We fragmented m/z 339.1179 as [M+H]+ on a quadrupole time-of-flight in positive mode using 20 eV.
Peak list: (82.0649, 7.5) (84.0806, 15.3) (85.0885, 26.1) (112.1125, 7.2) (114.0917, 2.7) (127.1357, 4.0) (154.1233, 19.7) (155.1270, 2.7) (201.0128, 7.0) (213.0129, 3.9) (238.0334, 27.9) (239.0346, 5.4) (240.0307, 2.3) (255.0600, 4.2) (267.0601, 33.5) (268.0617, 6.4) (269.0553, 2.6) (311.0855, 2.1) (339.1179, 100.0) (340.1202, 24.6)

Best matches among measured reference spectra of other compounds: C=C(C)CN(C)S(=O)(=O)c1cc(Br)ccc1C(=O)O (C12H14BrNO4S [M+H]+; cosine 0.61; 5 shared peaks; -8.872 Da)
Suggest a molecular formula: C16H19FN2O3S
What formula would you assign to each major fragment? 267.0601 C12H12FN2O2S+; 238.0334 C11H9FNO2S+; 154.1233 C9H16NO+; 85.0885 C5H11N+; 84.0806 C5H10N+
Any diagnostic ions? 84.0806 = tetrahydropyridinium (piperidine type)
Which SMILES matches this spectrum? N#Cc1cc(F)ccc1S(=O)(=O)N1CCC(OC2CCC2)CC1
